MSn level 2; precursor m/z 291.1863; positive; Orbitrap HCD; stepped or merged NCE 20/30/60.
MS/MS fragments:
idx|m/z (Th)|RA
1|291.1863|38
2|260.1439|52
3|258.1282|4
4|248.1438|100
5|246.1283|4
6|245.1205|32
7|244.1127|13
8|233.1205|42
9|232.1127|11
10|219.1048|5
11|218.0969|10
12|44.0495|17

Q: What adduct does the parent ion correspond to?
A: [M+H]+
Q: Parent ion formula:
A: C20H23N2+
Q: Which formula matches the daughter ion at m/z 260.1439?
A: C19H18N+
Q: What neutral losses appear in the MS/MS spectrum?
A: CH5N (methylamine) to 260.1439
Q: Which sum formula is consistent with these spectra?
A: C20H22N2
Q: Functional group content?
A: tertiary amine, benzene ring, pyridine
Q: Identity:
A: Azatadine
Q: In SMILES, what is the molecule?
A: CN1CCC(=C2c3ccccc3CCc3cccnc32)CC1
